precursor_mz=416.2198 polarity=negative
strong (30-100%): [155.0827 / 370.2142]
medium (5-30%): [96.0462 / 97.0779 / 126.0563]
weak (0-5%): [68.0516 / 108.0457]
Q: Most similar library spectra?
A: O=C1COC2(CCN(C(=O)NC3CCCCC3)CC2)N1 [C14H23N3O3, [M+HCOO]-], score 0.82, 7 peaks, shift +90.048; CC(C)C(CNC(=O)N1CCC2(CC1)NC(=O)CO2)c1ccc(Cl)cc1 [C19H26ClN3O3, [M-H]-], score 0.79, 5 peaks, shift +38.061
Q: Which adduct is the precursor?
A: [M+HCOO]-
Q: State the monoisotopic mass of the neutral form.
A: 371.2209
Q: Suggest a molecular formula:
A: C21H29N3O3
Q: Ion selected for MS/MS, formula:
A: C22H30N3O5-
Q: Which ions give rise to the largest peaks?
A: 370.2142 C21H28N3O3-; 155.0827 C7H11N2O2-; 126.0563 C6H8NO2-; 97.0779 C5H9N2-; 96.0462 C5H6NO-
Q: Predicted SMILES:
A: O=C1COC2(CCN(C(=O)NCC3(Cc4ccccc4)CCCC3)CC2)N1
Q: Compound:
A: N-[(1-benzylcyclopentyl)methyl]-3-oxo-1-oxa-4,8-diazaspiro[4.5]decane-8-carboxamide
Q: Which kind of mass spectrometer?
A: Bruker timsTOF Pro 2
Q: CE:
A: stepped 20/40/60 eV
Q: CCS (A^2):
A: 203.3
